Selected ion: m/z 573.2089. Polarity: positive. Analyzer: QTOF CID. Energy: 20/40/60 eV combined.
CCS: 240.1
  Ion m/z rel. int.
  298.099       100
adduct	[2M+Na]+
neutral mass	275.1092
formula	C14H17N3OS
fragments	298.099 C14H17N3NaOS+
